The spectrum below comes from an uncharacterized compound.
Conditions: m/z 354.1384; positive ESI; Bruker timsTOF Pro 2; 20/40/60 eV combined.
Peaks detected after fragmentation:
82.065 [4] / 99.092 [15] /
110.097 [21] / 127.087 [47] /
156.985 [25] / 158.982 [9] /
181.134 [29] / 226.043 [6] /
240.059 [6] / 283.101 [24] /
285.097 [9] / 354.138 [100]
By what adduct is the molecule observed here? [M+H]+. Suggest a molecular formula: C17H21ClFN3O2. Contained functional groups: amide, lactam, tertiary amine, benzene ring, piperidine, aryl fluoride, aryl chloride. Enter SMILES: C(=O)(NC1CCN(C2CCN(C)C2=O)CC1)c1ccc(Cl)cc1F.
